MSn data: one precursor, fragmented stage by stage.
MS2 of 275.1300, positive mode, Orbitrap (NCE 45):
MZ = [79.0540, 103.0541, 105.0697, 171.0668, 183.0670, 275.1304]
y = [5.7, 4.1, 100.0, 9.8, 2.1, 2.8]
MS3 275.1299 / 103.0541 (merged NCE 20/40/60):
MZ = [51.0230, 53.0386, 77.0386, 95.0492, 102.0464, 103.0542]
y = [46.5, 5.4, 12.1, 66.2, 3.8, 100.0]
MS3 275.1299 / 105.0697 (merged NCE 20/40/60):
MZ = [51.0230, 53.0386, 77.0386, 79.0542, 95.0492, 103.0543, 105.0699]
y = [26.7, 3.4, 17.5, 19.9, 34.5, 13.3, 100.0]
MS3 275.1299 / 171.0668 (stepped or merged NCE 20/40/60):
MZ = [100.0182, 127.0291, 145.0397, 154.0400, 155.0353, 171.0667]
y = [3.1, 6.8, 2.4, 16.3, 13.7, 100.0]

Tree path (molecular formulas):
C17H15N4+, minus C9H8N4 gives C8H7+
C17H15N4+, minus C9H6N4 gives C8H9+
C17H15N4+, minus C8H8 gives C9H7N4+
adduct: [M+H]+
formula: C17H14N4
smiles: N#Cc1ccc2ncnc(NCCc3ccccc3)c2c1
name: Senexin A
